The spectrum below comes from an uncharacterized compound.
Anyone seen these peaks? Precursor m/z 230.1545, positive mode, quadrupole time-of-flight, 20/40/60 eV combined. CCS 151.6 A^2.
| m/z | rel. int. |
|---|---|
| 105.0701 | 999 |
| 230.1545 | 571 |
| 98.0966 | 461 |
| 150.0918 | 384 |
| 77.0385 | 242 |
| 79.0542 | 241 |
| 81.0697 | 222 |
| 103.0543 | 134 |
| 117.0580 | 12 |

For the [M+H-NH3]+ case the neutral comes to 230.1545 + 16.0193 = 246.1738 Da.
Formula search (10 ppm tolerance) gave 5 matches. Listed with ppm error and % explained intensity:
C15H22N2O +2.3 ppm, 100%
C12H23FN2O2 -2.4 ppm, 34%
C8H19FN8 +8.5 ppm, 80%
Note: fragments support C15H22N2O best. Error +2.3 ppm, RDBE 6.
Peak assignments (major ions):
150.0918 C9H12NO+, loss of C6H8
105.0701 C8H9+, loss of C7H11NO
103.0543 C8H7+, loss of C7H13NO
98.0966 C6H12N+, loss of C9H8O
81.0697 C6H9+, loss of C9H11NO
79.0542 C6H7+, loss of C9H13NO
77.0385 C6H5+, loss of C9H15NO; phenyl
Substructures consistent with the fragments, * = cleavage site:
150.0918 *NC(=O)C(C)c1ccccc1
105.0701 *C(C)c1ccccc1
103.0543 *C(C)c1ccccc1
98.0966 *C1CCCCC1N
It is rac-N-[(1R,2R)-2-aminocyclohexyl]-2-phenylpropanamide, C15H22N2O; SMILES string CC(C(=O)NC1CCCCC1N)c1ccccc1.
